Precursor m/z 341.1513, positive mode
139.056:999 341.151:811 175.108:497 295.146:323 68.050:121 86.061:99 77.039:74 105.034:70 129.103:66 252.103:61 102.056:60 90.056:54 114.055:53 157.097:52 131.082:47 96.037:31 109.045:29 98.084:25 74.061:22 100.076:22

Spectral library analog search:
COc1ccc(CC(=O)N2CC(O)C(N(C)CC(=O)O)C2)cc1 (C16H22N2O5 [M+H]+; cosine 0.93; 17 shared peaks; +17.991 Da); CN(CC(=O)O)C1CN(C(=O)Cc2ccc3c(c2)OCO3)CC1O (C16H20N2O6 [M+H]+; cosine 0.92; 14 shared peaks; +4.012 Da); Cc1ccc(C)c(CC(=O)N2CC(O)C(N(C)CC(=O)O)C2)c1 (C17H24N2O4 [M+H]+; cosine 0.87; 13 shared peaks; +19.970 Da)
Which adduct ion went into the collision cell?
[M+H]+
Provide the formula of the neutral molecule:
C16H21FN2O5
Annotated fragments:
295.146 C15H20FN2O3+, 175.108 C7H15N2O3+, 139.056 C8H8FO+, 129.103 C6H13N2O+, 105.034 C7H5O+, 86.061 C4H8NO+, 77.039 C6H5+, 68.050 C4H6N+
Parent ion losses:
CH2O2 (formic acid (or H2O + CO)) to 295.146
Structurally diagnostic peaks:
77.039 = phenyl
Putative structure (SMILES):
c1(F)cc(CC(=O)N2CC(O)C(N(C)CC(=O)O)C2)ccc1OC
Putative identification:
2-{[(4R)-1-[2-(3-fluoro-4-methoxyphenyl)acetyl]-4-hydroxypyrrolidin-3-yl](methyl)amino}acetic acid
Instrument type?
Bruker timsTOF Pro 2
Which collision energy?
20/40/60 eV combined
CCS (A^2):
177.6
